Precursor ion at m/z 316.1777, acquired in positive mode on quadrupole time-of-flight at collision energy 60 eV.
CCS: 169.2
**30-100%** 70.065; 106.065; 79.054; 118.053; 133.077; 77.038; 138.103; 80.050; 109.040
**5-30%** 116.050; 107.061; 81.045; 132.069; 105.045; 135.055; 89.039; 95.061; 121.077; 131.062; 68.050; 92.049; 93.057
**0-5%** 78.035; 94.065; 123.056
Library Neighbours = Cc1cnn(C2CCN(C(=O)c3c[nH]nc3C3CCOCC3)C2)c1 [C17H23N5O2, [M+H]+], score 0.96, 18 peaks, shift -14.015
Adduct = [M+H]+
Neutral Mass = 315.1695
Formula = C16H21N5O2
Fragments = 138.103 C7H12N3+, 133.077 C8H9N2+, 118.053 C7H6N2+, 106.065 C7H8N+, 70.065 C4H8N+
Diagnostic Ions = 70.065 = pyrrolinium (proline/pyrrolidine immonium)
Smiles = C1(c2n[nH]cc2C(=O)N2CCC(n3cccn3)C2)CCOCC1
